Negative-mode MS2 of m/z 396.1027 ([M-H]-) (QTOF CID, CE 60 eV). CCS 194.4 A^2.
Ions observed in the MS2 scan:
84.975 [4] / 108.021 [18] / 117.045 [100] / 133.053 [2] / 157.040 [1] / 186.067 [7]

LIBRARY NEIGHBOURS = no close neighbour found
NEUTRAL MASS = 397.1096
FORMULA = C20H19N3O4S
GROUPS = amide, methoxy, nitrile, thioether, benzene ring
SMILES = COc1ccc(OCC(=O)N2CSCC2C(=O)Nc2ccc(C#N)cc2)cc1
